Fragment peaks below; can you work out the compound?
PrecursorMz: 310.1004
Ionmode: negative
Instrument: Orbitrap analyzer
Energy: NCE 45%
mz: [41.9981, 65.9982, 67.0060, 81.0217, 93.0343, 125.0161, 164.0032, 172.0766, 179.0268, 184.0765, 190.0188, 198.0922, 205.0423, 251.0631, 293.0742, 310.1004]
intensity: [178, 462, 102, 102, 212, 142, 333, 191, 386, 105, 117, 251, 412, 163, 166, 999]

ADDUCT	[M-H]-
NEUTRAL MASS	311.1077
PRECURSOR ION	C19H17ClNO-
FORMULA	C19H18ClNO
SMILES	O=C1C=C(NCc2ccccc2)CC(c2ccc(Cl)cc2)C1
